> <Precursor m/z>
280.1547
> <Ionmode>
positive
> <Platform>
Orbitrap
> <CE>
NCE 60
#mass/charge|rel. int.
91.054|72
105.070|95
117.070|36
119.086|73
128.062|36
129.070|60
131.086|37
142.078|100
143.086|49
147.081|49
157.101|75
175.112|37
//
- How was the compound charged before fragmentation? [M+NH4]+
- State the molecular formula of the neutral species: C15H18O4
- SMILES: C=C1C(=O)OC2C1CCC(C)=C1CCC(=O)OC12C
- Structure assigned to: Psilostachyin B
